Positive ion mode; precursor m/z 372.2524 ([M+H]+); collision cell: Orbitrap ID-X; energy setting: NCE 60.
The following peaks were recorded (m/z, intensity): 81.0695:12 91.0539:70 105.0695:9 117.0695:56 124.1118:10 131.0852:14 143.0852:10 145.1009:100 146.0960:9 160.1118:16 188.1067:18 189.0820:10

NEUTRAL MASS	371.2460
PRECURSOR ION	C23H34NO3+
FRAGMENTS	188.1067 C12H14NO+; 160.1118 C11H14N+; 145.1009 C11H13+; 117.0695 C9H9+; 91.0539 C7H7+
DIAGNOSTIC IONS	91.0539 = benzyl/tropylium
FORMULA	C23H33NO3
RDBE	8
GROUPS	amide; benzene ring; piperidine
SMILES	O=C(C1CCC(OCC2CCCO2)CC1)N1CCC(c2ccccc2)CC1
